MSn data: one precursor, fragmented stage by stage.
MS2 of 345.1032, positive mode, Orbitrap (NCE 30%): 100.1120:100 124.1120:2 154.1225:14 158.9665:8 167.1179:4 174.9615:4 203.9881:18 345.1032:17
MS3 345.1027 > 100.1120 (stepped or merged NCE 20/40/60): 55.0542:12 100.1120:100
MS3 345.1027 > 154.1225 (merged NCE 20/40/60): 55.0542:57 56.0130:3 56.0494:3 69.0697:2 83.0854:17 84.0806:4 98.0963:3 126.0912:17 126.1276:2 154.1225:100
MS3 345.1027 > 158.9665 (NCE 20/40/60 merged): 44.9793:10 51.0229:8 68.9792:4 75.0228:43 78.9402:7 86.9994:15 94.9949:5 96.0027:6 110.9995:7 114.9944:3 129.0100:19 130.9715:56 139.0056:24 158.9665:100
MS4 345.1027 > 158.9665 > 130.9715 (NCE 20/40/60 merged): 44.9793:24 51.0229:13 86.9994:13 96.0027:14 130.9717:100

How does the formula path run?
C15H22ClN2O3S+ -(C9H8ClNO3S)-> C6H14N+
C15H22ClN2O3S+ -(C6H6ClNO2S)-> C9H16NO+
C15H22ClN2O3S+ -(C9H18N2O2)-> C6H4ClOS+ -(CO)-> C5H4ClS+
Adduct	[M+H]+
Formula	C15H21ClN2O3S
Smiles	CC1CCN(C(=O)CCNS(=O)(=O)c2ccc(Cl)cc2)CC1
